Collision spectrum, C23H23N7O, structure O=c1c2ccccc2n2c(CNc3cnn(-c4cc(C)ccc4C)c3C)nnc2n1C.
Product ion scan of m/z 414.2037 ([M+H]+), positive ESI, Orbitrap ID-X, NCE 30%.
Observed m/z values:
m/e,Height,annotation
197.107,3,C13H13N2+
201.076,36,C10H9N4O+
213.077,48,C11H9N4O+
214.133,100,C13H16N3+
397.176,3,C23H21N6O+
